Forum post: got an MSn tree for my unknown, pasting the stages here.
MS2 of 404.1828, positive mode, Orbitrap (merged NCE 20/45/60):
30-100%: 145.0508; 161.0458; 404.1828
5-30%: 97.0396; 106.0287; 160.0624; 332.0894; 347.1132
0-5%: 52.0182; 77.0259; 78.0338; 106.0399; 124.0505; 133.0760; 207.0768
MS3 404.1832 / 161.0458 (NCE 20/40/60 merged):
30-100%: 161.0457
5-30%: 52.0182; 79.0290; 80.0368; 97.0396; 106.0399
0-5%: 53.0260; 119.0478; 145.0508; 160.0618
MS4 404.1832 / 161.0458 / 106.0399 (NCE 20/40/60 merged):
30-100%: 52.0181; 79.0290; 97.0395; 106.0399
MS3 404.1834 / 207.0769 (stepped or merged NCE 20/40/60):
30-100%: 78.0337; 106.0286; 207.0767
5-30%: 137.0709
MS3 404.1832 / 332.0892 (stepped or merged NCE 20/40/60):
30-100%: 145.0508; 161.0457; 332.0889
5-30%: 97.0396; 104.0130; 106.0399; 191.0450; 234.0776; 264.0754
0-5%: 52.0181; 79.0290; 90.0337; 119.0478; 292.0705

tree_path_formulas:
C21H22N7O2+, minus C5H12 gives C16H10N7O2+
{"adduct": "[M+H]+", "formula": "C21H21N7O2", "smiles": "CCc1cc(-c2nc(-c3cnc4cnccn34)no2)c2c(CC(C)(C)C)noc2n1"}
